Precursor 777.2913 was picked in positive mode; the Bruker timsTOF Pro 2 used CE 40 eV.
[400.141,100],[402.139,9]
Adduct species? [2M+Na]+
Top-ranked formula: C19H24ClN3O3
